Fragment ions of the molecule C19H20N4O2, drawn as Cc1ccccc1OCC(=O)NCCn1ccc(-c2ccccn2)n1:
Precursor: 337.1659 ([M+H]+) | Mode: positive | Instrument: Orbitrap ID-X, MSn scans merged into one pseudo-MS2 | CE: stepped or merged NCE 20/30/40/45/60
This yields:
big peaks: 337.1654 [C19H21N4O2+] 85.0520 192.1018 [C11H14NO2+] 146.0711 [C8H8N3+] 121.0646 [C8H9O+]
mid-size peaks: 147.0551 117.0571 [C8H7N+] 201.1022 91.0541 [C7H7+] 44.0494 [C2H6N+] 57.0572 [C3H7N+] 65.0385 [C5H5+]
